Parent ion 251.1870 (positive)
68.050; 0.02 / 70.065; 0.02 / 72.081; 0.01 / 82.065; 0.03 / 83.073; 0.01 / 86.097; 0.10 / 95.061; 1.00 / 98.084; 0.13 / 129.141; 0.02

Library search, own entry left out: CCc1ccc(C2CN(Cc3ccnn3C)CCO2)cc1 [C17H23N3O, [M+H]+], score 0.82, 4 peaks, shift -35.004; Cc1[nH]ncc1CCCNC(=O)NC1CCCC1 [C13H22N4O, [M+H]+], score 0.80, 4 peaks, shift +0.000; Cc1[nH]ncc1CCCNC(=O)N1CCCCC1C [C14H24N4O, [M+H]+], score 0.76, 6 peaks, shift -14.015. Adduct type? [M+H]+. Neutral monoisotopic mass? 250.1794. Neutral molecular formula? C13H22N4O. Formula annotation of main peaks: 98.084 C5H10N2+, 95.061 C5H7N2+, 86.097 C5H12N+. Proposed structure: CCC1CN(C)CCN1C(=O)Cc1cnn(C)c1. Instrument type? Bruker timsTOF Pro 2. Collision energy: 60 eV. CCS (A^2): 153.5.
